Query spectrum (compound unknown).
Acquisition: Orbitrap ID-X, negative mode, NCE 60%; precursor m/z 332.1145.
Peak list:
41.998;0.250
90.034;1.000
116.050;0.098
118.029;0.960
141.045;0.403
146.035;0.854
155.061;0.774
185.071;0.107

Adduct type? [M-H]-
Give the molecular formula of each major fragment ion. 155.061 C10H7N2-; 146.035 C7H4N3O-; 141.045 C9H5N2-
What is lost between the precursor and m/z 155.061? C8H7N3O2
Which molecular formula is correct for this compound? C18H15N5O2
Any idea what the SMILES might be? O=C(NCCn1nnc2ccccc2c1=O)c1c[nH]c2ccccc12
